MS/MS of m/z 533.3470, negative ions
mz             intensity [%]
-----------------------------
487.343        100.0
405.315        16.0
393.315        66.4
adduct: [M+HCOO]-
formula: C30H48O5
fragments: 487.343 C30H47O5-; 405.315 C29H41O-; 393.315 C28H41O-
neutral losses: CH2O2 (formic acid from the adduct) to 487.343
class: Lipids and lipid-like molecules > Prenol lipids
np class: Terpenoids > Triterpenoids
groups: carboxylic acid, alcohol
smiles: C12CC(C)(C)CCC1(C(=O)O)C(O)CC1(C)C2=CCC2C3(C)CCC(O)C(C)(CO)C3CCC21C
name: Caulophyllogenin
reported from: Prunella vulgaris
instrument: Orbitrap ID-X
collision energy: stepped or merged NCE 20/30/60
